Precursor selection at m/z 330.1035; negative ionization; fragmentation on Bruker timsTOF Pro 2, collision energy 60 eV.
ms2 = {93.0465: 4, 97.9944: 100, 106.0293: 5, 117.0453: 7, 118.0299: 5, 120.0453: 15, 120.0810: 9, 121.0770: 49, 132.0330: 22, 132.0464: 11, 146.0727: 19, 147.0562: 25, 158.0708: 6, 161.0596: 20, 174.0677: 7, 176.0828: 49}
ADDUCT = [M-H]-
CANDIDATE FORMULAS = C15H14F5N3 (0.0 ppm), C15H17N5O2S (+1.5 ppm), C13H24Cl2FNO3 (-2.9 ppm), C14H21NO6S (+5.5 ppm), C11H19F2NO8 (+8.8 ppm); 57 CHNOPSFCl formulas within 10 ppm
FORMULA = C15H17N5O2S
FRAGMENTS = 176.0828 C9H10N3O-, 147.0562 C8H7N2O-, 97.9944 C3H2N2S-
SMILES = CCc1csc(NC(=O)Cc2c(C)nc3cc(=O)[nH]n3c2C)n1
